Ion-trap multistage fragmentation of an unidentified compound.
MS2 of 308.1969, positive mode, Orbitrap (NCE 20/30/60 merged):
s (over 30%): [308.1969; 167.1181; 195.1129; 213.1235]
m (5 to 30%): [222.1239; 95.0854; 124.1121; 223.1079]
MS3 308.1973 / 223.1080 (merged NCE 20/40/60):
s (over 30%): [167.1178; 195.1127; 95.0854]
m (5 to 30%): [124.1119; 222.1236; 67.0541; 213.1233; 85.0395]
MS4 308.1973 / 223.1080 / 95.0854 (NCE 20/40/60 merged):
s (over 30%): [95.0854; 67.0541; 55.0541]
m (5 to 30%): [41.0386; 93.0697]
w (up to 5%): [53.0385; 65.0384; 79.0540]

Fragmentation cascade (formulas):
C16H26N3O3+, minus C5H11N gives C11H15N2O3+, minus C4H4N2O3 gives C7H11+
{"adduct": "[M+H]+", "formula": "C16H25N3O3", "class": "Amino acids, peptides, and analogues", "smiles": "CC1CCCCC12NC(=O)N(CC(=O)NC1CCCC1)C2=O", "name": "N-cyclopentyl-2-(6-methyl-2,4-dioxo-1,3-diazaspiro(4.5)decan-3-yl)acetamide"}
